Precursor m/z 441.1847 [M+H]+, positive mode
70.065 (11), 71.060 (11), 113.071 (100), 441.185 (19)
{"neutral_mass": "440.1779", "candidate_formulas": "C16H30ClFN6O3S (+0.4 ppm), C24H26ClFN4O (-1.1 ppm), C23H30ClFO5 (+1.9 ppm), C20H27F2N4O3P (-3.3 ppm), C20H28N2O9 (-4.7 ppm); 103 CHNOPSFCl formulas within 5 ppm", "formula": "C24H26ClFN4O", "class": "Substituted pyrroles", "groups": "tertiary amine; urea; benzene ring; indole; piperidine; aryl fluoride; aryl chloride", "smiles": "N1(CCN2CCNC2=O)CCC(c2cn(-c3ccc(F)cc3)c3ccc(Cl)cc23)CC1", "name": "Sertindole", "instrument": "Orbitrap ID-X", "collision_energy": "NCE 20/45/60 merged"}
